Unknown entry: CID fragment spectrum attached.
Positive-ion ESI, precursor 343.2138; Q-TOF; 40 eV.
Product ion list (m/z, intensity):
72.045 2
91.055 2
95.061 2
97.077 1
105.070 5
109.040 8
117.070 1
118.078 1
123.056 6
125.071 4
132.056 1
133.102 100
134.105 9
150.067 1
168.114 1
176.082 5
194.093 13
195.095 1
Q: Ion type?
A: [M+H]+
Q: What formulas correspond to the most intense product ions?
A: 194.093 C9H12N3O2+; 176.082 C9H10N3O+; 133.102 C10H13+; 125.071 C6H9N2O+; 123.056 C6H7N2O+; 109.040 C5H5N2O+; 105.070 C8H9+
Q: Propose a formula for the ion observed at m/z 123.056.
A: C6H7N2O+
Q: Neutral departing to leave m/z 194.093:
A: C10H15N
Q: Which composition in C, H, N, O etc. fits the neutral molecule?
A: C19H26N4O2
Q: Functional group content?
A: urea, benzene ring, morpholine, pyrazole
Q: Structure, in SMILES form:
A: Cc1cc(C)c(CNC(=O)N2CCOC(c3ccnn3C)C2)c(C)c1
